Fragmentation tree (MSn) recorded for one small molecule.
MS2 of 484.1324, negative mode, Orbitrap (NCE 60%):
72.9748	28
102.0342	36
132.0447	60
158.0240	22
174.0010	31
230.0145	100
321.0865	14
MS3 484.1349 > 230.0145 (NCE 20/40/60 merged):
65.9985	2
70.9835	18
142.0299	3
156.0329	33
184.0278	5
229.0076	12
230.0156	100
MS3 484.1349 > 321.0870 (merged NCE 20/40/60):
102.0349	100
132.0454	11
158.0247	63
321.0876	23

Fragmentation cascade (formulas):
C27H22N3O4S- -(C16H16NO2)-> C11H6N2O2S-
{"adduct": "[M-H]-", "formula": "C27H23N3O4S", "smiles": "COc1cccc(Cn2c(SCC(=O)NCc3ccccc3)nc3c(oc4ccccc43)c2=O)c1"}
